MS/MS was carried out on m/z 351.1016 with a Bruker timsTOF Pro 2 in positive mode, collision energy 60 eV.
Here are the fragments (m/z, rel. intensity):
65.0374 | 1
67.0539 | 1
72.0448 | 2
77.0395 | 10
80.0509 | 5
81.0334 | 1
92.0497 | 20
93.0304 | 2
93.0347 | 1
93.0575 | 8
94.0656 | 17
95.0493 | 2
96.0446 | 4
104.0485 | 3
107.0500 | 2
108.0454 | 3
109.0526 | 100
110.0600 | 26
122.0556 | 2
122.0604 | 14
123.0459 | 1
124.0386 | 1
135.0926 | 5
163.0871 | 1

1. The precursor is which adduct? [M+H]+
2. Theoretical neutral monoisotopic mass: 350.0936
3. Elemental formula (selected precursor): C16H19N2O5S+
4. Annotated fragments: 135.0926 C8H11N2+; 122.0604 C7H8NO+; 110.0600 C6H8NO+; 109.0526 C6H7NO+; 94.0656 C6H8N+; 93.0575 C6H7N+; 92.0497 C6H6N+; 77.0395 C6H5+
5. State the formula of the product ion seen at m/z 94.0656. C6H8N+
6. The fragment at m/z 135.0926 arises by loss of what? C8H8O5S
7. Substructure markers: 77.0395 = phenyl
8. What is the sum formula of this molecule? C16H18N2O5S
9. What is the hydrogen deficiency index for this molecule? 9
10. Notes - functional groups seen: amide, phenol, aniline nitrogen, sulfonamide, benzene ring
11. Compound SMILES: CNC(=O)COc1cccc(NS(=O)(=O)c2cc(C)ccc2O)c1
